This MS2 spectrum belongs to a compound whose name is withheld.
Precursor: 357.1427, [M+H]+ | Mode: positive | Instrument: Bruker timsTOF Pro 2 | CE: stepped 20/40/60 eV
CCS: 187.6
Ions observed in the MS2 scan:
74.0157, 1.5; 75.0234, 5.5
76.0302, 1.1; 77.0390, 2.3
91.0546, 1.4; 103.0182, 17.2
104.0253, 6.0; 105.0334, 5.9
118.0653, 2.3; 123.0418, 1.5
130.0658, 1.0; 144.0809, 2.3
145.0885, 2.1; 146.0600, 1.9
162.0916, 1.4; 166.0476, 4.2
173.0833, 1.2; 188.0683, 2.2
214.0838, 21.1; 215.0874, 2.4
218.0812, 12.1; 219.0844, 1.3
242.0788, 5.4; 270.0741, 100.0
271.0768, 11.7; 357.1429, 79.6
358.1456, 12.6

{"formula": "C17H19F3N2O3", "smiles": "O=C(c1ccc(C(=O)N2CCC(C(F)(F)F)C2)cc1)N1CCOCC1", "name": "4-{4-[3-(trifluoromethyl)pyrrolidine-1-carbonyl]benzoyl}morpholine"}
